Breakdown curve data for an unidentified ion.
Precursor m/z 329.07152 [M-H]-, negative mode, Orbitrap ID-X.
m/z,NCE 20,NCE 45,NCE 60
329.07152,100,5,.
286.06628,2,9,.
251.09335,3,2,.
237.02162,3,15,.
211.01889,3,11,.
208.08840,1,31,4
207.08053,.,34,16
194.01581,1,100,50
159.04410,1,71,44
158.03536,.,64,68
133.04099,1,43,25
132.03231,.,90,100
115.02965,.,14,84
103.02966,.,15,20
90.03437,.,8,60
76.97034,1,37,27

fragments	237.02162 C9H7N3O3S-, 208.08840 C13H10N3-, 158.03536 C8H4N3O-, 115.02965 C7H3N2-, 90.03437 C6H4N-, 76.97034 CHO2S-
formula	C15H14N4O3S
smiles	CS(=O)(=O)Nc1ccc(-c2nc(Cc3cccnc3)no2)cc1
